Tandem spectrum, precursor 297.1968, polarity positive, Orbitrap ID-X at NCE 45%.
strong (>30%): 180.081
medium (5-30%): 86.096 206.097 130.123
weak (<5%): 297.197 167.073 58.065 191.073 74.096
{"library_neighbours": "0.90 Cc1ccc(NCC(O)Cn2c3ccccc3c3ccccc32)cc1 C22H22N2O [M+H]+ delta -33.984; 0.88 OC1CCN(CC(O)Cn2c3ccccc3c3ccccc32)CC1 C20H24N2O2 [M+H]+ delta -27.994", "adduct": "[M+H]+", "neutral_mass": "296.1889", "formula": "C19H24N2O", "fragments": "206.097 C15H12N+, 180.081 C13H10N+, 86.096 C5H12N+", "smiles": "CCN(CC)CC(O)Cn1c2ccccc2c2ccccc21"}
